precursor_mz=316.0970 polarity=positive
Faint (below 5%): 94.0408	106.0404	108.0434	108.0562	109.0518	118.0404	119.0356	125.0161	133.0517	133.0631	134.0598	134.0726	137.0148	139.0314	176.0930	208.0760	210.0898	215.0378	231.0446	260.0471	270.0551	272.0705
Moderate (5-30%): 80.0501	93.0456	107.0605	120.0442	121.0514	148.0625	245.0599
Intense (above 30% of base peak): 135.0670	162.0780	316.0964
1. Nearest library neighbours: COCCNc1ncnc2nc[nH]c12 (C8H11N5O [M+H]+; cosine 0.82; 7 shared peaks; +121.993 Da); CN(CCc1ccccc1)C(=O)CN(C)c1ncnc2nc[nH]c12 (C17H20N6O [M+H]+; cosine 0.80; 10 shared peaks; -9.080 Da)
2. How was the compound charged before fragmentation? [M+H]+
3. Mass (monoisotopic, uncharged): 315.0887
4. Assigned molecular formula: C15H14ClN5O
5. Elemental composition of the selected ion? C15H15ClN5O+
6. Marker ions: 125.0161 = chlorobenzyl
7. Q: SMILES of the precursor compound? C1C(c2ccc(Cl)cc2)OCCN1c1ncnc2[nH]ncc12
8. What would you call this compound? 2-(4-chlorophenyl)-4-{1H-pyrazolo[3,4-d]pyrimidin-4-yl}morpholine
9. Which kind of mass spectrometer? Bruker timsTOF Pro 2
10. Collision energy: 40 eV
11. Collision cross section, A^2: 176.7
